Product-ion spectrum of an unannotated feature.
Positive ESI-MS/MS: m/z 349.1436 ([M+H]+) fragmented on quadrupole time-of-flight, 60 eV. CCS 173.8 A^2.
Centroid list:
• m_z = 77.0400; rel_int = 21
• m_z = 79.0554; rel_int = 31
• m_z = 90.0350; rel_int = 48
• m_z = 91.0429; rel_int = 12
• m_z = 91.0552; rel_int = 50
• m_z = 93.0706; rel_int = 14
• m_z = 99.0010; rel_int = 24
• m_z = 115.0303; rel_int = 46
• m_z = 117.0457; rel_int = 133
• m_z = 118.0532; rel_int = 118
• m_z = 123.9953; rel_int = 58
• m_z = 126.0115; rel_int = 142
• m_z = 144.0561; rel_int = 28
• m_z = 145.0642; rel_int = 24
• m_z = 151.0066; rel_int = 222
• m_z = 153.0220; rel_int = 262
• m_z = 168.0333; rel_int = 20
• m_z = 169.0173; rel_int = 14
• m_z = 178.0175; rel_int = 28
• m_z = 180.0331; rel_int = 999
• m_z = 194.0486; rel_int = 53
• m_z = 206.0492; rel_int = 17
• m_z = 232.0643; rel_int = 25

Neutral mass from [M+H]+: 349.1436 - 1.0073 = 348.1363 Da.
82 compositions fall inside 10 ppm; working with C17H21ClN4O2 (+2.9 ppm; RDBE 9).
My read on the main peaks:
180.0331 C8H7ClN3+, loss of C9H15NO2
153.0220 C7H6ClN2+, loss of C10H16N2O2
151.0066 C7H4ClN2+, loss of C10H18N2O2
126.0115 C6H5ClN+, loss of C11H17N3O2
118.0532 C7H6N2+, loss of C10H16ClN2O2
Q: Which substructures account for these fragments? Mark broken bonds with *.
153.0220 *c1ncc(Cl)c(C)c1C#N
151.0066 *c1ncc(Cl)c(C)c1C#N
126.0115 *c1ncc(Cl)c(C)c1*
118.0532 *c1cnc(*)c(C#N)c1C
Pretty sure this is Cc1c(Cl)cnc(N2CCC(C3CCC(C(N)=O)O3)CC2)c1C#N - formula checks out as C17H21ClN4O2.
